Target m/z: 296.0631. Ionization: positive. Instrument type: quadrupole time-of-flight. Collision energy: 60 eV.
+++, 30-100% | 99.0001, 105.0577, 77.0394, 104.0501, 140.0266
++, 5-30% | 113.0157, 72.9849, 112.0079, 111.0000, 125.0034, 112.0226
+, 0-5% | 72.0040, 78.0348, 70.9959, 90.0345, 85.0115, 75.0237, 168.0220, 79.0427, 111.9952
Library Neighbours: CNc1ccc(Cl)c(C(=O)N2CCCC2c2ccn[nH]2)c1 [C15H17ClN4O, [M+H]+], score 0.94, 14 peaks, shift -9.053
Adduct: [M+H]+
Neutral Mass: 295.0546
Formula: C13H14ClN3OS
Fragments: 140.0266 C7H7ClN+, 113.0157 C6H6Cl+, 112.0226 C5H6NS+, 112.0079 C6H5Cl+, 111.0000 C6H4Cl+, 105.0577 C7H7N+, 104.0501 C7H6N+, 77.0394 C6H5+
Diagnostic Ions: 77.0394 = phenyl
Smiles: CNc1ccc(Cl)c(C(=O)NCc2nc(C)cs2)c1
